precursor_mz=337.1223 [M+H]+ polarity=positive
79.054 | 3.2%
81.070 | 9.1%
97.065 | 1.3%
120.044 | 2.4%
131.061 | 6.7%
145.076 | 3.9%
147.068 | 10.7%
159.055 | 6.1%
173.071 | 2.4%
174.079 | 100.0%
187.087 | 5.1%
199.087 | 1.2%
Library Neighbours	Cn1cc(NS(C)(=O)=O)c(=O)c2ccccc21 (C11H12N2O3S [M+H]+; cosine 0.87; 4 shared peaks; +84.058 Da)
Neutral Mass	336.1144
Formula	C16H20N2O4S
Precursor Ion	C16H21N2O4S+
Name	N-[3-(5-methyl-1,3-oxazol-2-yl)phenyl]-1-(oxan-2-yl)methanesulfonamide
Smiles	Cc1cnc(-c2cccc(NS(=O)(=O)CC3CCCCO3)c2)o1
Instrument	Bruker timsTOF Pro 2
Collision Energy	40 eV
Ccs	183.7
